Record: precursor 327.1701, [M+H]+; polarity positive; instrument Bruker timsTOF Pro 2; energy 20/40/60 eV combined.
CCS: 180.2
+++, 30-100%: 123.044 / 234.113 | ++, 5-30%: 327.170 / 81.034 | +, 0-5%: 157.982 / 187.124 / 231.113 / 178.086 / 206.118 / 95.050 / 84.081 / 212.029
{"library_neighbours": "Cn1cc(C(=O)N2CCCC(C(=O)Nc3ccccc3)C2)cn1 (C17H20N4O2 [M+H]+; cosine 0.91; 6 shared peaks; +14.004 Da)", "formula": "C19H22N2O3", "smiles": "Cc1cc(C(=O)N2CCCC(C(=O)Nc3ccccc3)C2)c(C)o1"}
